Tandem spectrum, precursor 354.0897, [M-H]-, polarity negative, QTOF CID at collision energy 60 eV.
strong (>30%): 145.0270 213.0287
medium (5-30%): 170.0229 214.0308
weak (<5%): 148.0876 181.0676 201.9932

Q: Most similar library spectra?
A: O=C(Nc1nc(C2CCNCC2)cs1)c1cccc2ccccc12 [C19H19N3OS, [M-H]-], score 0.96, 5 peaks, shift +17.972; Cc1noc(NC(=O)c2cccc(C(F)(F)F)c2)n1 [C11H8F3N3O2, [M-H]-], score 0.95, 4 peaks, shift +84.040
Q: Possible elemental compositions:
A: C16H16F3N3OS (+1.0 ppm), C19H15F2N3S (+4.2 ppm), C14H10FN9O2 (+8.0 ppm); 97 CHNOPSFCl formulas within 10 ppm
Q: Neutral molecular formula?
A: C16H16F3N3OS
Q: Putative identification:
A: N-[5-(piperidin-4-yl)-1,3-thiazol-2-yl]-4-(trifluoromethyl)benzamide
Q: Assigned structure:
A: c1(C(F)(F)F)ccc(C(=O)Nc2ncc(C3CCNCC3)s2)cc1
